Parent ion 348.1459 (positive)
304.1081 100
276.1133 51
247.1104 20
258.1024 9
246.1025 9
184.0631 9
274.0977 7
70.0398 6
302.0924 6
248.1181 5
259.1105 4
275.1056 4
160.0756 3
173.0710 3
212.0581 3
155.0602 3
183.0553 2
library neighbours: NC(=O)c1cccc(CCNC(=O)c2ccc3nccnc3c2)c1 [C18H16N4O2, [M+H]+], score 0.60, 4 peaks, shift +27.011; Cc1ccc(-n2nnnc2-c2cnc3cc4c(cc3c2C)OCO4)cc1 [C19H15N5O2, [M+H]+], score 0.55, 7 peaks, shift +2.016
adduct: [M+H]+
formula: C19H17N5O2
fragments: 160.0756 C10H10NO+
smiles: COc1cc2ncc(-c3nnnn3-c3ccccc3)c(C)c2cc1OC
instrument: Orbitrap ID-X
collision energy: NCE 60
